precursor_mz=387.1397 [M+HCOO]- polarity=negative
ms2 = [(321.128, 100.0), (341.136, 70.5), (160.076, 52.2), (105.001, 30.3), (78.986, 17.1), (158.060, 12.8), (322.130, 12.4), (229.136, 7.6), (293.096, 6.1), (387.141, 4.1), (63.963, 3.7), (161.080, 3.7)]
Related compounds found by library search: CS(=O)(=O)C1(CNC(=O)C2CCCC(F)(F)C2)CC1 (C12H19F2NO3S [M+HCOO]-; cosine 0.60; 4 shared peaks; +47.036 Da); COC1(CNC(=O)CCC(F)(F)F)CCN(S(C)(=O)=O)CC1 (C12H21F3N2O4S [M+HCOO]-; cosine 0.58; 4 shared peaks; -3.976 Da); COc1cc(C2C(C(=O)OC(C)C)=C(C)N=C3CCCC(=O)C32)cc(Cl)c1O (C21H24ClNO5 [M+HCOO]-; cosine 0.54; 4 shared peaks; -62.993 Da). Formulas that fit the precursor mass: C16H23FN2O3S (+0.5 ppm), C9H23FN8OS2 (-1.6 ppm), C15H22N2O7 (-3.5 ppm), C11H27ClN6S2 (-3.6 ppm), C8H19F5N6O3 (-7.0 ppm); 62 CHNOPSFCl formulas within 10 ppm. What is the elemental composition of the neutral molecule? C16H23FN2O3S. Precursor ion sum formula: C17H24FN2O5S-. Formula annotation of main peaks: 341.136 C16H22FN2O3S-; 321.128 C16H21N2O3S-; 293.096 C14H17N2O3S-; 160.076 C10H10NO-; 158.060 C10H8NO-; 105.001 C3H5O2S-; 78.986 CH3O2S-; 63.963 O2S-. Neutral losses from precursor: CH2O2 (formic acid from the adduct) to 341.136. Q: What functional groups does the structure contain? amide, sulfone, tertiary amine, benzene ring, aryl fluoride. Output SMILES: CC(Cc1ccccc1F)C(=O)NCCN1CCS(=O)(=O)CC1. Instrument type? Bruker timsTOF Pro 2. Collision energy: 20/40/60 eV combined. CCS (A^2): 186.8.
